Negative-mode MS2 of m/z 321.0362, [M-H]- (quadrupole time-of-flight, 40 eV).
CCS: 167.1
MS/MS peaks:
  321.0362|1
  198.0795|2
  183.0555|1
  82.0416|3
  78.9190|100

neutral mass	322.0429
formula	C13H15BrN4O
fragments	78.9190 Br-
groups	amide, benzene ring, aryl bromide
smiles	c1cc(Br)cc(C(=O)NCc2cnnn2C)c1CC
name	5-bromo-2-ethyl-N-[(1-methyl-1H-1,2,3-triazol-5-yl)methyl]benzamide
